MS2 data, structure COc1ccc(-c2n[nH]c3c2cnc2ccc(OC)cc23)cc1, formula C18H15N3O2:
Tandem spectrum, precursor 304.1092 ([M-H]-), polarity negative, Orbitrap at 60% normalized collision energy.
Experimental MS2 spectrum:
strong (>30%): 274.0623
medium (5-30%): 246.0573 289.0861 218.0612
